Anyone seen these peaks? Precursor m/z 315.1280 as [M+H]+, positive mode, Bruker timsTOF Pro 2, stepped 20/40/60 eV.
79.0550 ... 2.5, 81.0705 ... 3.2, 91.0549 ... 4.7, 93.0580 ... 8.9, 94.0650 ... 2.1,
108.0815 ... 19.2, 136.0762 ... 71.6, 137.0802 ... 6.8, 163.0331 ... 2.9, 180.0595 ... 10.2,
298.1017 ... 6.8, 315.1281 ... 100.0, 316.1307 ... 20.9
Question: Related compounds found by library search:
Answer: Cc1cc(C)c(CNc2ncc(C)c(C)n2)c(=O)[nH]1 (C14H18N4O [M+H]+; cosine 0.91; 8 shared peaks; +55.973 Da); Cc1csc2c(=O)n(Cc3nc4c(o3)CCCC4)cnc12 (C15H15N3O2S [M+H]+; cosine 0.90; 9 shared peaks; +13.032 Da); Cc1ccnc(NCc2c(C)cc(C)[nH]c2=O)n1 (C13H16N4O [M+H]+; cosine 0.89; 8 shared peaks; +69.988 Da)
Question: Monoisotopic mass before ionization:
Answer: 314.1201
Question: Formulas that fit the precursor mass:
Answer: C8H20ClFN8S (+1.0 ppm), C16H18N4OS (+1.9 ppm), C16H15FN4O2 (+9.0 ppm); 46 CHNOPSFCl formulas within 10 ppm
Question: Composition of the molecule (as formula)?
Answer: C16H18N4OS
Question: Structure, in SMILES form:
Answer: CCc1nc(NCc2[nH]cc(C)c(=O)c2C)c2ccsc2n1
Question: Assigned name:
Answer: 2-[({2-ethylthieno[2,3-d]pyrimidin-4-yl}amino)methyl]-3,5-dimethyl-1,4-dihydropyridin-4-one
